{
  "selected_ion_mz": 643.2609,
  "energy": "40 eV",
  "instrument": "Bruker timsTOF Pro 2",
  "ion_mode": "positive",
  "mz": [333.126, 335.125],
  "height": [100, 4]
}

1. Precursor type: [2M+Na]+
2. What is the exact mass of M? 310.1351
3. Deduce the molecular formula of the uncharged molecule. C15H22N2O3S
4. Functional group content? amide, sulfonamide, benzene ring, piperidine
5. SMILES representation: CCS(=O)(=O)N1CCC(NC(=O)c2cccc(C)c2)CC1
